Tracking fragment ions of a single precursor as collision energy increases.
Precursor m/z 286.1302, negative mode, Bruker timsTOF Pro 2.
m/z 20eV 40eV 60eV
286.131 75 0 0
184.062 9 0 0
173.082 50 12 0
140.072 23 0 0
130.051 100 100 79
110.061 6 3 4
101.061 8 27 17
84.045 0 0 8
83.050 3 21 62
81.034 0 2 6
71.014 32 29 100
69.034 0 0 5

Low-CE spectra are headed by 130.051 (C5H8NO3-); high-CE spectra are headed by 71.014 (C3H3O2-).
1. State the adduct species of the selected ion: [M-H]-
2. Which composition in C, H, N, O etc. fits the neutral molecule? C13H21NO6
3. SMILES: O=C(O)C1COCCN1C(=O)CCOCC1CCCO1
4. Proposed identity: 4-{3-[(oxolan-2-yl)methoxy]propanoyl}morpholine-3-carboxylic acid
